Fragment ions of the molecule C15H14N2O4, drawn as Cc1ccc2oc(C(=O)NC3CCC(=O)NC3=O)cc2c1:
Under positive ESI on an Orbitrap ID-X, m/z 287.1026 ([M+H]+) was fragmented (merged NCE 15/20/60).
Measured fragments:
[84.0443, 0.12] "C4H6NO+"
[95.0488, 0.08]
[103.0539, 0.91] "C8H7+"
[105.0696, 0.07] "C8H9+"
[133.0647, 0.03] "C9H9O+"
[159.0440, 1.00] "C10H7O2+"
[176.0707, 0.97] "C10H10NO2+"
[242.0818, 0.04] "C14H12NO3+"
[259.1076, 0.03] "C14H15N2O3+"
[269.0923, 0.03] "C15H13N2O3+"
[287.1028, 0.13] "C15H15N2O4+"
